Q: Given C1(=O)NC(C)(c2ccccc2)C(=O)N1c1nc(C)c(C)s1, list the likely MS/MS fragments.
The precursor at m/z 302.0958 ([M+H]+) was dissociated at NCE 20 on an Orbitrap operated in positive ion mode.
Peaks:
MAJOR (> 30 %) | 120.0809	302.0966	155.0275
MODERATE (5–30 %) | 259.0905	62.0185	231.0957
